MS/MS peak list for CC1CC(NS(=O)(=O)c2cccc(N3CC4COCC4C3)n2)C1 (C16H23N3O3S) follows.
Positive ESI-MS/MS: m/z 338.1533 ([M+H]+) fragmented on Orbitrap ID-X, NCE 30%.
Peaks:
69.070  51 C5H9+ / 83.049  4 C5H7O+ / 121.076  27 C7H9N2+ / 159.092  7 C10H11N2+ / 189.102  83 C11H13N2O+ / 206.129  31 / 270.091  100 C11H16N3O3S+ / 338.153  39 C16H24N3O3S+.
